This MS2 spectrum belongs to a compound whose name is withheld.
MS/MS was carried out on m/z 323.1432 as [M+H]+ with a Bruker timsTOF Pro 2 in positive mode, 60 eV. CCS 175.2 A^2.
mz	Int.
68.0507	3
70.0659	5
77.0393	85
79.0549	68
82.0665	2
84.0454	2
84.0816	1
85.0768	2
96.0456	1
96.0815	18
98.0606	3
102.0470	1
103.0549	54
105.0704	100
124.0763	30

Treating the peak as [M+H]+ leaves a neutral of 323.1432 - 1.0073 = 322.1359 Da.
formula_candidates=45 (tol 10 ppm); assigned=C16H22N2O3S; error=+2.5 ppm; rdbe=7
What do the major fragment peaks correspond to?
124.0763 C7H10NO+, loss of C9H13NO2S
105.0704 C8H9+, loss of C8H14N2O3S
103.0549 C8H7+, loss of C8H16N2O3S
96.0815 C6H10N+, loss of C10H13NO3S
79.0549 C6H7+, loss of C10H16N2O3S
77.0393 C6H5+, loss of C10H18N2O3S; phenyl
70.0659 C4H8N+, loss of C12H15NO3S; pyrrolinium (proline/pyrrolidine immonium)
Substructure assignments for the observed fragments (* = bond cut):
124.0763 *C1CCN(CC=C)C1=O
105.0704 *c1ccc(C)c(C)c1
103.0549 *c1ccc(C)c(C)c1
70.0659 *CN(*)CC=C
Match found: C16H22N2O3S / C=CCN1CCC(N(C)S(=O)(=O)c2ccc(C)c(C)c2)C1=O
